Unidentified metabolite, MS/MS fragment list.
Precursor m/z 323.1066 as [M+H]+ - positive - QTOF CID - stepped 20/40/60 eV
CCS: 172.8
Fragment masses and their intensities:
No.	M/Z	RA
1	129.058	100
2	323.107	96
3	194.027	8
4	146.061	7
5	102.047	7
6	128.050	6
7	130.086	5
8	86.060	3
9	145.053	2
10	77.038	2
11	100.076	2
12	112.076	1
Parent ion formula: C15H19N2O4S+
Assign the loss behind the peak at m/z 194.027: C6H11NO2
Elemental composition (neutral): C15H18N2O4S
IHD? 8
Propose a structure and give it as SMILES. CC1COC(CO)CN1S(=O)(=O)c1cccc2ncccc12
